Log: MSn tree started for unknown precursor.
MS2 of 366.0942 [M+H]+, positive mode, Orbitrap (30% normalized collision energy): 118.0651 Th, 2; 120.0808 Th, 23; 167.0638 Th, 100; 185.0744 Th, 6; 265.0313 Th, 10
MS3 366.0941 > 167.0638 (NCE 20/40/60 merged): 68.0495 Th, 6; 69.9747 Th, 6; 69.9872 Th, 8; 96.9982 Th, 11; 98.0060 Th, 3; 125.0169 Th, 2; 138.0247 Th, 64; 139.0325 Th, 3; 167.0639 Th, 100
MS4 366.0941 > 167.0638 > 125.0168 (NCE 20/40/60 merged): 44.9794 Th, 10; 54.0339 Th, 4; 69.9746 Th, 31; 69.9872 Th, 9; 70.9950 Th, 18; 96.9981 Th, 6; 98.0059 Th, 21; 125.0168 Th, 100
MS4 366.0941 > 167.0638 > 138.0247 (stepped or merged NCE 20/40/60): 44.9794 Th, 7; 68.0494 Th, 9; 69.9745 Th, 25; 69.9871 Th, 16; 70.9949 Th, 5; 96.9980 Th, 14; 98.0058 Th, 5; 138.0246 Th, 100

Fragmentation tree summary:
C16H20N3O3S2+ -(C8H9NO3S)-> C8H11N2S+ -(C3H6)-> C5H5N2S+
C16H20N3O3S2+ -(C8H9NO3S)-> C8H11N2S+ -(C2H5)-> C6H6N2S+
1. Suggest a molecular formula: C16H19N3O3S2
2. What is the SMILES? CCCc1nc(C)c(C(=O)NS(=O)(=O)N2CCc3ccccc32)s1
